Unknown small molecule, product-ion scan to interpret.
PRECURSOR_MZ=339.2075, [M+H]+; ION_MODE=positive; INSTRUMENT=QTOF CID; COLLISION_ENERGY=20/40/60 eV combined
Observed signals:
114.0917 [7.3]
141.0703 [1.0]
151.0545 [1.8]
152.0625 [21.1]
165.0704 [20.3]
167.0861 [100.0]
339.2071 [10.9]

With [M+H]+ as the ion type, we get M = 339.2075 - 1.0073 = 338.2002.
Candidate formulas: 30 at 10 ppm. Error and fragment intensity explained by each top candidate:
C12H28FN6O2P +2.0 ppm, 84%
C21H26N2O2 +2.4 ppm, 100%
C11H24F2N8O2 +3.5 ppm, 19%
C26H26 -9.5 ppm, 95%
Anyone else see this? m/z 114.0917 fits C6H12NO+ from C21H26N2O2 but nothing from C26H26.
In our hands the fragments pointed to C21H26N2O2: +2.4 ppm, RDBE 10.
How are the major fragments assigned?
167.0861 C13H11+, loss of C8H16N2O2
165.0704 C13H9+, loss of C8H18N2O2
114.0917 C6H12NO+, loss of C15H15NO
Confirmed: CN(C(=O)CN1CCC(O)CC1)C(c1ccccc1)c1ccccc1 (C21H26N2O2).
